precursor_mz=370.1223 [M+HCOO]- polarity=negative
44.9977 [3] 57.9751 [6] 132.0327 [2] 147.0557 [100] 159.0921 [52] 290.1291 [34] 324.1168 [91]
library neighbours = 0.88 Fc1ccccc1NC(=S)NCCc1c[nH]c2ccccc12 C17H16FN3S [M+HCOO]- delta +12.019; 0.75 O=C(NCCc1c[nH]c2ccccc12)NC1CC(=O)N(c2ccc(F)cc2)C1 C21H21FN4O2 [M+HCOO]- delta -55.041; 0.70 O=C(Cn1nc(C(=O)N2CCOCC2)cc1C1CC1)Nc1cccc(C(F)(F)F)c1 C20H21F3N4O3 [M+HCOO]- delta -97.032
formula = C18H19N3OS
smiles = COc1ccc(NC(=S)NCCc2c[nH]c3ccccc23)cc1
instrument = Orbitrap ID-X
collision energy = NCE 20%
